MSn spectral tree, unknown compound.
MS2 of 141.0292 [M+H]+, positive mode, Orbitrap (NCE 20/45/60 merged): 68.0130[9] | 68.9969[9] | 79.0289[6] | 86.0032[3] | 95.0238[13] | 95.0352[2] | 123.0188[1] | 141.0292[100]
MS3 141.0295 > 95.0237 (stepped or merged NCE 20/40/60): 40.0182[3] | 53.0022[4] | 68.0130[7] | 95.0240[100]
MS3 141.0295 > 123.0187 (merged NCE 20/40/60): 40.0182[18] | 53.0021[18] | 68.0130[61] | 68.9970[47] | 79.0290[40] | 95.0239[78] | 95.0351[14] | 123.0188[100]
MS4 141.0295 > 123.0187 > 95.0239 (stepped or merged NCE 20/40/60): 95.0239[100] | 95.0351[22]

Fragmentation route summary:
C5H5N2O3+ -(CH2O2)-> C4H3N2O+
C5H5N2O3+ -(H2O)-> C5H3N2O2+ -(CO)-> C4H3N2O+
- Which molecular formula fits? C5H4N2O3
- SMILES: O=C(O)c1c[nH]ncc1=O
